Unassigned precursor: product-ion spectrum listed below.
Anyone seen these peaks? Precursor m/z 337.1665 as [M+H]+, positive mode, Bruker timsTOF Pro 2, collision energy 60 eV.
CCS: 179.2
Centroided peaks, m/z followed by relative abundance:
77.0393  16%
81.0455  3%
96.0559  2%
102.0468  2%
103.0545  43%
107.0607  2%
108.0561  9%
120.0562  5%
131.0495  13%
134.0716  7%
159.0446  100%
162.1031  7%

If [M+H]+ is correct, the neutral compound is 337.1665 - 1.0073 = 336.1592 Da.
Formula: C19H20N4O2, +1.8 ppm, RDBE 12 (one of 44 candidates at 10 ppm).
Fragment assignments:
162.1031 C9H12N3+, loss of C10H9NO2
159.0446 C10H7O2+, loss of C9H14N4
134.0716 C7H8N3+, loss of C12H13NO2
131.0495 C9H7O+, loss of C10H14N4O
108.0561 C5H6N3+, loss of C14H15NO2
103.0545 C8H7+, loss of C11H14N4O2
77.0393 C6H5+, loss of C13H16N4O2; phenyl
Candidate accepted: Cc1oc2ccccc2c1C(=O)NC1CCCN(c2cccnn2)C1, C19H20N4O2.
